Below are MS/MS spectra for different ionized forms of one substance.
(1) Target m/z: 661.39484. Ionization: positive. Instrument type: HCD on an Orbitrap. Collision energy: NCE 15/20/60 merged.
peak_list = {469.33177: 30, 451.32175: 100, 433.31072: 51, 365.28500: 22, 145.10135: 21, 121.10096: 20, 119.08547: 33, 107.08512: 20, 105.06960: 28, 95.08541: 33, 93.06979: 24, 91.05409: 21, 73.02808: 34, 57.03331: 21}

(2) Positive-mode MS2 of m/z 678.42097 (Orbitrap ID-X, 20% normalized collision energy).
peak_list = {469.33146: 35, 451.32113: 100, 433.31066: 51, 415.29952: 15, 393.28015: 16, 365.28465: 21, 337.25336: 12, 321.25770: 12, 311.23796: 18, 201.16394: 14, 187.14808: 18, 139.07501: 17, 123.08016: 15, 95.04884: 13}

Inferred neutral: 660.3876 from 661.39484 as [M+H]+, 660.3871 from 678.42097 as [M+NH4]+
Composition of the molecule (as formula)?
C37H56O10
Which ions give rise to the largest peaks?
from the [M+NH4]+ precursor, 469.33146 C30H45O4+, 451.32113 C30H43O3+, 433.31066 C30H41O2+, 365.28465 C26H37O+, 311.23796 C22H31O+
Assigned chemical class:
Lipids and lipid-like molecules > Steroids and steroid derivatives > Cycloartanols and derivatives
Inferred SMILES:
CC(=O)OC1CC23CC24CCC(OC2OCC(O)C(O)C2O)C(C)(C)C4CCC3C2(C)CC3OC4(CC(C)C3C12C)OCC1(C)OC14
Organism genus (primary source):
Actaea
